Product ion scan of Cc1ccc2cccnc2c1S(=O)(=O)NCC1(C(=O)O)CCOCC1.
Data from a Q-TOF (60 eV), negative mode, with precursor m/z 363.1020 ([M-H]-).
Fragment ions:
m/z | интенсивность | отнесение
77.965 | 0.602 | NO2S-
78.973 | 0.151 | HNO2S-
157.077 | 1.000 | 
158.061 | 0.068 | 
221.038 | 0.033 | C10H9N2O2S-
CCS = 180.5
